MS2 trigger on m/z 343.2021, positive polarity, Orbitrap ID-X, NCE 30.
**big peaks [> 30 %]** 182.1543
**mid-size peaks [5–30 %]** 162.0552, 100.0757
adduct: [M+H]+
formula: C20H26N2O3
precursor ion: C20H27N2O3+
smiles: c1(OCCCC(=O)N(C)C2CCCCC2)ccc2[nH]c(=O)ccc2c1
name: cilostamide
